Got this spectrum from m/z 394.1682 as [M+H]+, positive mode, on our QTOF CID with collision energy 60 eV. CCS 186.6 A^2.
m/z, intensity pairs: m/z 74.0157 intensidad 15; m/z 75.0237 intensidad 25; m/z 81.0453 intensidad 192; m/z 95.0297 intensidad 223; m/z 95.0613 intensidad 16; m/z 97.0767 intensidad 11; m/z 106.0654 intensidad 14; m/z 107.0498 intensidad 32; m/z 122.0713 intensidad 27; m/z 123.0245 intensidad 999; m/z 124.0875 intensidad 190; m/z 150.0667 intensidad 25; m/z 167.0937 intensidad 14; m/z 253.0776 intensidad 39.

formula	C21H20FN5O2
groups	amide, urea, benzene ring, imidazole, aryl fluoride
smiles	O=C(Nc1ccc(CNC(=O)N2CCn3cncc3C2)cc1)c1ccc(F)cc1
name	N-{[4-(4-fluorobenzamido)phenyl]methyl}-5H,6H,7H,8H-imidazo[1,5-a]pyrazine-7-carboxamide
